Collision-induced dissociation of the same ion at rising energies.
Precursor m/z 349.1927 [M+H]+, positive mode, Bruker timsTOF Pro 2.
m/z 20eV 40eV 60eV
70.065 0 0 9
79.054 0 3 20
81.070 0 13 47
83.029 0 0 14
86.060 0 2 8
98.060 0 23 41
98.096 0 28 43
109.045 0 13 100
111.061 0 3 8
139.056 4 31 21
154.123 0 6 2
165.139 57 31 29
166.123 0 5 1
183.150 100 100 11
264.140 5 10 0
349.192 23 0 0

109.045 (C7H6F+) becomes the base peak at high energy, while 183.150 (C10H19N2O+) holds that role at low energy.
Formula: C19H25FN2O3
Smiles: COc1ccc(F)cc1CC(=O)N1CCCCC1CN1CCCC1=O
